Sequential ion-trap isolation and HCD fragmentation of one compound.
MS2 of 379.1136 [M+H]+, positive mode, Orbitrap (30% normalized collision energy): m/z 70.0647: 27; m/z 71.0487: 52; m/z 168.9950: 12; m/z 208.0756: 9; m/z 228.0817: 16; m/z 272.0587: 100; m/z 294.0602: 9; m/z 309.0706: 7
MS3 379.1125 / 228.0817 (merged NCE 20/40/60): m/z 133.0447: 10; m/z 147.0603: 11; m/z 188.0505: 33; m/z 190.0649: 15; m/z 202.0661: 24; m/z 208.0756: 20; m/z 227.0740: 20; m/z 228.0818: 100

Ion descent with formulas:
C18H20FN2O4S+, minus C4H9NO3S gives C14H11FNO+
Proposed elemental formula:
C18H19FN2O4S
In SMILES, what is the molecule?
Fc1ccc(NC(=O)c2cccc(S(=O)(=O)NC3CCOC3)c2)cc1C
